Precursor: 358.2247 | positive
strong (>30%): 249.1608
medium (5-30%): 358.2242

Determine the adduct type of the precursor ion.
[M+H]+
Exact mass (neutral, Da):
357.2165
Composition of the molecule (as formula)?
C19H27N5O2
Report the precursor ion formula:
C19H28N5O2+
Which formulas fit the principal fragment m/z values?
249.1608 C14H21N2O2+
Write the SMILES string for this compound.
CCc1noc(CC)c1CC(=O)N1CCCC1Cn1cc(C2CC2)nn1
Instrument:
Bruker timsTOF Pro 2
Which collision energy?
20 eV
Collision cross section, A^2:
177.8
